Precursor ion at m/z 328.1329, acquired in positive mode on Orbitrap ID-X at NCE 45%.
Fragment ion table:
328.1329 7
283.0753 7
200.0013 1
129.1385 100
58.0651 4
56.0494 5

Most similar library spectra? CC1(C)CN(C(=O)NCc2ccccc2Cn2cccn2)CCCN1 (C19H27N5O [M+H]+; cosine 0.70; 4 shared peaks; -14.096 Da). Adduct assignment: [M+H]+. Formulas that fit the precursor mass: C14H21N3O4S (+1.1 ppm), C13H19FN5O2P (-1.3 ppm), C7H18F5N7S (-2.5 ppm), C9H22ClN7O2S (+3.7 ppm), C12H26NO5PS (-4.0 ppm); 27 CHNOPSFCl formulas within 5 ppm. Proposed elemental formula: C14H21N3O4S. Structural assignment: COc1ccc(S(N)(=O)=O)cc1C(=O)NC1CCN(C)CC1. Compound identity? 5-(aminosulfonyl)-2-methoxy-N-(1-methyl-4-piperidinyl)benzamide.
